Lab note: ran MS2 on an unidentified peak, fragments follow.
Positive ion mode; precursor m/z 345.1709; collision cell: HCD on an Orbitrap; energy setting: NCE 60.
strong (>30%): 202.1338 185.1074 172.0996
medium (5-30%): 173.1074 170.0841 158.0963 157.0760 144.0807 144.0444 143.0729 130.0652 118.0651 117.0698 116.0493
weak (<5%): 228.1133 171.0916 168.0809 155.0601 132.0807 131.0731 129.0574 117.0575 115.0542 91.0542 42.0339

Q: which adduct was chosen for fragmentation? [M+H]+. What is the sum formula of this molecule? C21H20N4O. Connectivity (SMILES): Cn1nccc1-c1ccc(CCNC(=O)c2cc3ccccc3[nH]2)cc1.
